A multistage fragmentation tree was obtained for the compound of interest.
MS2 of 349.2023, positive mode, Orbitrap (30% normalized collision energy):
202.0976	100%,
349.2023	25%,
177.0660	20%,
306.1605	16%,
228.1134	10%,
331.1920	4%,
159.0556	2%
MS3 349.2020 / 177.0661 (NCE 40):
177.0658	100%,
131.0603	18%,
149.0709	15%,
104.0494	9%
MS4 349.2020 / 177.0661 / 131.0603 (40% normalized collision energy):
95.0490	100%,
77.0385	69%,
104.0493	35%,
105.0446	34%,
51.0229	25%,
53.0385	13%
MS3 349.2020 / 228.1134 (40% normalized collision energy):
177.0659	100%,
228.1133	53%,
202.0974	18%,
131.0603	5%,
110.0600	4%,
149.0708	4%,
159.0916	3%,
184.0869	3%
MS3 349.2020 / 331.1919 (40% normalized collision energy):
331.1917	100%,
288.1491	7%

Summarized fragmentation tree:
C21H25N4O+, minus C8H11N gives C13H14N3O+
C21H25N4O+, minus H2O gives C21H23N4+
- The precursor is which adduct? [M+H]+
- Proposed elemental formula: C21H24N4O
- Annotated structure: Cc1ccn2cc(C(=O)N3CCN(c4cccc(C)c4C)CC3)nc2c1
